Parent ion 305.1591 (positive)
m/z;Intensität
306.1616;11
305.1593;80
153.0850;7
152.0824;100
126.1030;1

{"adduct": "[M+H]+", "formula": "C13H19F3N4O", "fragments": "152.0824 C7H10N3O+", "groups": "urea; pyrazole; trifluoromethyl", "smiles": "CCc1nn(C)cc1NC(=O)NC(C)(C1CC1)C(F)(F)F", "instrument": "Bruker timsTOF Pro 2", "collision_energy": "20 eV", "ccs": "173.0"}
